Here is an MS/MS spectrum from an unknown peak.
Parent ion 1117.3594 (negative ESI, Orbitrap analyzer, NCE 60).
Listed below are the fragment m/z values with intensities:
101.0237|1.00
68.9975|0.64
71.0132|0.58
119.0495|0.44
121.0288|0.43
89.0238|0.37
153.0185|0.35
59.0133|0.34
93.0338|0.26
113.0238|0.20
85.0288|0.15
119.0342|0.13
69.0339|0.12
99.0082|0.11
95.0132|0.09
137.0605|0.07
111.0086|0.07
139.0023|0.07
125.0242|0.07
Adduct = [M+HCOO]-
Formula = C48H64O27
Smiles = CC=C1C(OC2OC(CO)C(O)C(O)C2O)OC=C(C(=O)OC)C1CC(=O)OCC1OC(OCCc2ccc(OC(=O)CC3C(C(=O)OC)=COC(OC4OC(CO)C(O)C(O)C4O)C3=CC)cc2)C(O)C(O)C1O
Name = GI-3
Main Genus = Ligustrum
